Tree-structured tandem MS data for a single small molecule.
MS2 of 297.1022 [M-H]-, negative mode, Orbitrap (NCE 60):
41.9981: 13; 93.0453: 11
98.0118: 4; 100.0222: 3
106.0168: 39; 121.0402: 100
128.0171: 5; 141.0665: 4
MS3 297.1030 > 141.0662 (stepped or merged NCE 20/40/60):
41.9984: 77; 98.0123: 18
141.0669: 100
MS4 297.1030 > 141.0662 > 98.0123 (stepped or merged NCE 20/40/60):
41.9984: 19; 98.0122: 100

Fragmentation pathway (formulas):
C12H17N4O3S- -(C6H8N2OS)-> C6H9N2O2- -(C3H7)-> C3H2N2O2-
Question: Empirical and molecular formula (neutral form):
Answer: C12H18N4O3S
Question: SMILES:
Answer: CNC(=O)c1ccsc1NC(=O)NC(C(N)=O)C(C)C
